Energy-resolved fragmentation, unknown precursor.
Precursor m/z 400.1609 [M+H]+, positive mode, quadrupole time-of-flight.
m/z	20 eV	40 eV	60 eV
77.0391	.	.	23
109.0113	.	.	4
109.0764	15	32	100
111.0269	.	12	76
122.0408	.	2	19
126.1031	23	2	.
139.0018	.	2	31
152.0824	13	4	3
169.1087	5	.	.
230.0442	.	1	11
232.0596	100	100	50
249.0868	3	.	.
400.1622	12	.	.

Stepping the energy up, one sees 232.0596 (C13H11FNS+) lose its lead to 109.0764 (C6H9N2+).
{"formula": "C20H22FN5OS", "name": "3-[2-(4-fluorophenyl)-4,5,6,7-tetrahydro-1,3-benzothiazol-7-yl]-1-[1-(1-methyl-1H-imidazol-2-yl)ethyl]urea", "smiles": "CC(NC(=O)NC1CCCc2nc(-c3ccc(F)cc3)sc21)c1nccn1C"}
